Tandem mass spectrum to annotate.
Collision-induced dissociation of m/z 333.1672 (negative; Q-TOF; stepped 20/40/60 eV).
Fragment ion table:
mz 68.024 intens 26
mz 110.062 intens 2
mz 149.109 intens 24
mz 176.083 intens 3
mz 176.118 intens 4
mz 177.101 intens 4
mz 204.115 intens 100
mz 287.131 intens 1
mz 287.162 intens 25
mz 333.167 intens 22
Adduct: [M+HCOO]-
Neutral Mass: 288.1699
Precursor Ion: C15H21N6O3-
Fragments: 287.162 C14H19N6O-; 204.115 C11H14N3O-; 177.101 C10H13N2O-; 176.118 C10H14N3-; 149.109 C9H13N2-; 68.024 C2H2N3-
Formula: C14H20N6O
Rdbe: 8
Groups: alcohol; aniline nitrogen; pyrrolidine; pyrimidine
Smiles: CC(C)c1nccc(N2CCC(O)(Cn3ccnn3)C2)n1
Name: 1-[2-(propan-2-yl)pyrimidin-4-yl]-3-[(1H-1,2,3-triazol-1-yl)methyl]pyrrolidin-3-ol
